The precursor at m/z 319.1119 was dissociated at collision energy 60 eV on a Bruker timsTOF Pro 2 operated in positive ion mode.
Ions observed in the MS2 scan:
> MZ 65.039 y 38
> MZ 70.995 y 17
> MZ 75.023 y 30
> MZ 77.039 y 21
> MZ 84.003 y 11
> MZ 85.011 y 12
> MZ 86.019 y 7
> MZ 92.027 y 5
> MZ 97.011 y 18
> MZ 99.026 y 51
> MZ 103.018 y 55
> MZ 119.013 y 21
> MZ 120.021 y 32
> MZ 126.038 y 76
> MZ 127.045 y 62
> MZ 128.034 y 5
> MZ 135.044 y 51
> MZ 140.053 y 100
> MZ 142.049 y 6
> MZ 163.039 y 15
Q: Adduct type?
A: [M+H]+
Q: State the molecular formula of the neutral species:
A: C16H18N2O3S
Q: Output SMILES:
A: C(=O)(OC)c1ccc(C(=O)NCCc2sc(C)nc2C)cc1
